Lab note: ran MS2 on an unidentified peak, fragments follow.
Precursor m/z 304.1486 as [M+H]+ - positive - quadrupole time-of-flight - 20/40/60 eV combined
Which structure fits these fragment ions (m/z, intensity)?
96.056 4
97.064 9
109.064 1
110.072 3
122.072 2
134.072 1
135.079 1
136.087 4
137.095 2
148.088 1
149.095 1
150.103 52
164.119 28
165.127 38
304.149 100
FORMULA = C16H21N3OS
SMILES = COc1ccccc1SCc1nnc2n1CC(C)(C)CC2
